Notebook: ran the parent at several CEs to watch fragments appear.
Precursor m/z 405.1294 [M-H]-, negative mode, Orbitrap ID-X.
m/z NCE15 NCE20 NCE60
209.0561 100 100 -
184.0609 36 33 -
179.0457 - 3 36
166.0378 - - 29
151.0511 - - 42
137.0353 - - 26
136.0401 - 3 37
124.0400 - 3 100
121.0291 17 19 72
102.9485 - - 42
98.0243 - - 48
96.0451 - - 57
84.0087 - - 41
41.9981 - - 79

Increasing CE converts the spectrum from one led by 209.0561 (C9H9N2O4-) to one led by 124.0400 (C6H6NO2-).
Major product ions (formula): 209.0561 C9H9N2O4-, 184.0609 C8H10NO4-, 179.0457 C8H7N2O3-, 166.0378 C7H6N2O3-, 151.0511 C7H7N2O2-, 137.0353 C6H5N2O2-, 136.0401 C7H6NO2-, 124.0400 C6H6NO2-. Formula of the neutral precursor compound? C19H22N2O8. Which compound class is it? Benzenoids > Benzene and substituted derivatives > Benzoic acids and derivatives. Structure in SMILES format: C=C1CCOC2(C(O)C(C)(O)COC(=O)c3ccccc3)NC(=O)C1(O)NC2=O. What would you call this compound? Bicyclomycin benzoate.
